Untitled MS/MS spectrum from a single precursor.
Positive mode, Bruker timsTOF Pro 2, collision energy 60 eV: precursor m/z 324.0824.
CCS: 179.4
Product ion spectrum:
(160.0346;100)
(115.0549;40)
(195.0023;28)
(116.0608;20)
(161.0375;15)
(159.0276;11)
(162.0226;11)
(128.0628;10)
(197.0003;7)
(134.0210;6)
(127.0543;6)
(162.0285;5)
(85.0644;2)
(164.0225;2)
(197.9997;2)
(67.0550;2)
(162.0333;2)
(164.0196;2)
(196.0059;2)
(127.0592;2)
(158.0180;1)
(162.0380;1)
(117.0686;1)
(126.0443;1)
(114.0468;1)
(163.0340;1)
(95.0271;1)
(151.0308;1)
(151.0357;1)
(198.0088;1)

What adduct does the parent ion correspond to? [M+H]+
Precursor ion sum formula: C16H19ClNO2S+
Interpret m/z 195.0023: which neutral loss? C6H11NO2
Molecular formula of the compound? C16H18ClNO2S
Count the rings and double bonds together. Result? 8
Library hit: N-[(5-chloro-3-methyl-1-benzothiophen-2-yl)methyl]oxane-4-carboxamide
Identify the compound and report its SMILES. O=C(NCc1sc2ccc(Cl)cc2c1C)C1CCOCC1
